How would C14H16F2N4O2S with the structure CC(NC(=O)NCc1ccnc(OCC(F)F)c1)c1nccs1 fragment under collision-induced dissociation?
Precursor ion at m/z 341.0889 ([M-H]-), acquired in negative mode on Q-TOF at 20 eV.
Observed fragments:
HIGH: 213.0478, 256.0907, 268.0912, 341.0887
MID: 83.9920, 112.0511, 153.0116, 172.0581, 173.0352, 187.0688, 204.0298, 307.1013
LOW: 158.0390, 193.0420, 230.0751, 298.0832
CCS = 178.6
